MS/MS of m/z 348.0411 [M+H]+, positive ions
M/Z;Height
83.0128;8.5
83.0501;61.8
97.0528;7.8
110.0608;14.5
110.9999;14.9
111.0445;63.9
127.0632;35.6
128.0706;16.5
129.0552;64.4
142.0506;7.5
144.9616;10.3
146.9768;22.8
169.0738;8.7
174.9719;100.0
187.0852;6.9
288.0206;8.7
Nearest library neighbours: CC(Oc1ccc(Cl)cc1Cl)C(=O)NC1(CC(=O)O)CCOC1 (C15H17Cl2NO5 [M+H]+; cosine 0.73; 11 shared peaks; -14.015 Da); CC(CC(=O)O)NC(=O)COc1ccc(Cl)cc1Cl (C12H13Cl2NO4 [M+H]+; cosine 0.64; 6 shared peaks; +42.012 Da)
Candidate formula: C14H15Cl2NO5
Main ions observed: 174.9719 C7H5Cl2O+; 129.0552 C6H9O3+; 127.0632 C6H9NO2+; 111.0445 C6H7O2+; 83.0501 C5H7O+
Can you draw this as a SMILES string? O=C(O)CC1(NC(=O)COc2ccc(Cl)cc2Cl)CCOC1
MS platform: Bruker timsTOF Pro 2
Collision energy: 40 eV
